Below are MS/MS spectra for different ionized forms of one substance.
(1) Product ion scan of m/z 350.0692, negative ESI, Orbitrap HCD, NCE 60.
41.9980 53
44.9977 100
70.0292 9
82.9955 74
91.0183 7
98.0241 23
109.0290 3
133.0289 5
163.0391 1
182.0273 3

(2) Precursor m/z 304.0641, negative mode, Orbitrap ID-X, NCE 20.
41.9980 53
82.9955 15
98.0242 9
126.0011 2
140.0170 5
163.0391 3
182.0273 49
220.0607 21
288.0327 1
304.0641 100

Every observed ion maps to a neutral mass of 305.0710 from 350.0692 as [M+HCOO]-; 305.0714 from 304.0641 as [M-H]-.
{"formula": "C15H15NO4S", "fragments": "from the [M-H]- precursor, 220.0607 C11H10NO4-; 182.0273 C8H8NO2S-; 98.0242 C4H4NO2-; 82.9955 C4H3S-; 41.9980 CNO-", "smiles": "CC(O)(CNC(=O)c1cccs1)c1ccc2c(c1)OCO2"}
